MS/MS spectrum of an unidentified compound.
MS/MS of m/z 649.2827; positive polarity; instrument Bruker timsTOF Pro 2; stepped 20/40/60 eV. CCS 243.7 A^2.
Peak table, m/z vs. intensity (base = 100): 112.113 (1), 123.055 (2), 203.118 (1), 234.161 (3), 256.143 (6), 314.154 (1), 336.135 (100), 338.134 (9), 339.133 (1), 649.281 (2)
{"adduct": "[2M+Na]+", "neutral_mass": "313.1460", "precursor_ion": "C28H46N6NaO6S2+", "formula": "C14H23N3O3S", "smiles": "CCc1cc(C(=O)N(C)C2CCCCC2S(C)(=O)=O)[nH]n1"}
